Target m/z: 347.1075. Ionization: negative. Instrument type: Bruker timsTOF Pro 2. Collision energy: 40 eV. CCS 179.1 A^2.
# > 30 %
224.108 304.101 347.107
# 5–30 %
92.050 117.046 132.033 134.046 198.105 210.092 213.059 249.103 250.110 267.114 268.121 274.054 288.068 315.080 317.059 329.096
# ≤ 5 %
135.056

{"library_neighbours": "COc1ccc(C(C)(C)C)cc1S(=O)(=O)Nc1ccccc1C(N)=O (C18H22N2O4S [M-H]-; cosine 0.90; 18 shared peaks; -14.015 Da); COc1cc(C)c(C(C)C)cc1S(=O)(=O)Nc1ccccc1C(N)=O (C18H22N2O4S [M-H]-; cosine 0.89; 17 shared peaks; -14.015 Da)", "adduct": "[M-H]-", "neutral_mass": "348.1144", "candidate_formulas": "C17H20N2O4S (+1.1 ppm), C13H13F5N6 (+7.4 ppm), C14H22Cl2N4O2 (+8.0 ppm); 92 CHNOPSFCl formulas within 10 ppm", "formula": "C17H20N2O4S", "neutral_losses": "H2O (water) to 329.096, CH4O (methanol) to 315.080, CHNO (isocyanic acid) to 304.101", "smiles": "COc1ccc(C(C)C)cc1S(=O)(=O)Nc1ccccc1C(N)=O", "name": "2-[2-methoxy-5-(propan-2-yl)benzenesulfonamido]benzamide"}
